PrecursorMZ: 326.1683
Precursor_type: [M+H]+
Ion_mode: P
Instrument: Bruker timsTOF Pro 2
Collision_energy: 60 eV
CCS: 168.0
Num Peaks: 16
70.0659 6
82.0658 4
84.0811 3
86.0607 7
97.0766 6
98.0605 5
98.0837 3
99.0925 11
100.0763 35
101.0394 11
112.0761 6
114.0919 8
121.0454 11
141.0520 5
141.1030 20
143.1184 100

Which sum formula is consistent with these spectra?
C16H21F2N3O2
Proposed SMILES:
O=C(NCCc1cc(F)ccc1F)N1CCN2CCOCC2C1
